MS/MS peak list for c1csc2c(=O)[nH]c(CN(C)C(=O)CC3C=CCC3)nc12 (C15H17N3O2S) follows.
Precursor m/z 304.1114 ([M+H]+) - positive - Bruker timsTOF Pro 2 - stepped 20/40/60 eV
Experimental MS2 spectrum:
67.055 ... 10 [C5H7+]; 126.001 ... 7; 135.001 ... 4 [C6H3N2S+]; 135.986 ... 5 [C6H2NOS+]; 153.012 ... 71 [C6H5N2OS+]; 196.054 ... 100 [C8H10N3OS+]; 198.051 ... 6; 304.112 ... 31 [C15H18N3O2S+]
